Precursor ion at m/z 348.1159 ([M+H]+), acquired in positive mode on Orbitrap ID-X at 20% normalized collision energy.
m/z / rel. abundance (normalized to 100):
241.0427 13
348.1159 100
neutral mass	347.1092
precursor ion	C20H18N3OS+
formula	C20H17N3OS
smiles	Cc1cccc2cc3c(N)c(C(=O)NCc4ccccc4)sc3nc12
